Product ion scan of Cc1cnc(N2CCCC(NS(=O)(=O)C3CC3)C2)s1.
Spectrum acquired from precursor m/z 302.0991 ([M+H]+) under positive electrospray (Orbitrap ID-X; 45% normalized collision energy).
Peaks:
46.9950 ... 25 "CH3S+", 62.0183 ... 205 "C2H6S+", 127.0322 ... 224 "C5H7N2S+", 151.9586 ... 25, 153.0478 ... 618 "C7H9N2S+", 154.0556 ... 71 "C7H10N2S+", 167.0636 ... 41 "C8H11N2S+", 181.0792 ... 999 "C9H13N2S+", 302.0990 ... 157 "C12H20N3O2S2+"
